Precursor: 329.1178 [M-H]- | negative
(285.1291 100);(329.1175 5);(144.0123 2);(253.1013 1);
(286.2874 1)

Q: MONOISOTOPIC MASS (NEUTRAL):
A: 330.1249
Q: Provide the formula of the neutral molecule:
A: C14H22N2O5S
Q: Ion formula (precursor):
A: C14H21N2O5S-
Q: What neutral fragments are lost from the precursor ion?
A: CO2 (carbon dioxide) to 285.1291
Q: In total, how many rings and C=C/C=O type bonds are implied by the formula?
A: 5
Q: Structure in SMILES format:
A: COCC1(CCNS(=O)(=O)c2cc(C(=O)O)n(C)c2)CCC1
Q: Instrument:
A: Bruker timsTOF Pro 2
Q: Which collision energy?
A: 20 eV
Q: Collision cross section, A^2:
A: 176.9
